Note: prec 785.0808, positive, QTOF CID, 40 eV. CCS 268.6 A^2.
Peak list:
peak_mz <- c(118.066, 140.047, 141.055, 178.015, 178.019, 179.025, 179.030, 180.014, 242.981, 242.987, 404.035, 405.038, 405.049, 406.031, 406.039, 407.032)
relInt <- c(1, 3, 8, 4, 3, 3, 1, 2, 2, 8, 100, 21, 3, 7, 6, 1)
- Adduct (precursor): [2M+Na]+
- Neutral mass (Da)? 381.0453
- What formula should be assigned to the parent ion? C30H30N6NaO10S4+
- Major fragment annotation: 179.025 C6H8N2NaOS+, 140.047 C8H7NNa+
- Formula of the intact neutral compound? C15H15N3O5S2
- RDB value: 10
- What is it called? 1-[(2-acetamido-4-methyl-1,3-thiazol-5-yl)sulfonyl]-2,3-dihydro-1H-indole-2-carboxylic acid
- In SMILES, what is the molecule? CC(=O)Nc1nc(C)c(S(=O)(=O)N2c3ccccc3CC2C(=O)O)s1
